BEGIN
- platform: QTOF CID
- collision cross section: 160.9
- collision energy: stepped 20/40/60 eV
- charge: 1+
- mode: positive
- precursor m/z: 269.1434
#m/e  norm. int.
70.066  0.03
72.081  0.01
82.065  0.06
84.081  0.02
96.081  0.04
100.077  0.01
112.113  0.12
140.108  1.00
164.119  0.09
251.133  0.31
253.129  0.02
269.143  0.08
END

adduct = [M+H]+
formula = C12H20N4OS
smiles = CCc1nsc(NCC(C)N2CCCCC2=O)n1
